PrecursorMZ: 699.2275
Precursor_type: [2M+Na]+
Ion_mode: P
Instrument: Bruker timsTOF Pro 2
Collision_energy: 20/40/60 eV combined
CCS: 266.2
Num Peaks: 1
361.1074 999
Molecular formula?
C18H15FN4O2
Exercise: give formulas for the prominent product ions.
361.1074 C18H15FN4NaO2+
Calc. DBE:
13
